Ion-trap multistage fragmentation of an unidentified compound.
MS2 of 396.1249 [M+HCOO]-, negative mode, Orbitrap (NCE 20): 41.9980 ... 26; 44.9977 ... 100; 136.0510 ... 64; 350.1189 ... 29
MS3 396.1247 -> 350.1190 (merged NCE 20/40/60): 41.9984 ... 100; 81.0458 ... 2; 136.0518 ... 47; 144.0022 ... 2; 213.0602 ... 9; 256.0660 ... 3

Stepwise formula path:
C17H20ClFN5O3- -(CH2O2)-> C16H18ClFN5O-
Assigned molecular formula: C16H19ClFN5O. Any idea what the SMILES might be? c1(F)ccc(N2CCN(C(=O)NCc3cc(C)[nH]n3)CC2)c(Cl)c1.
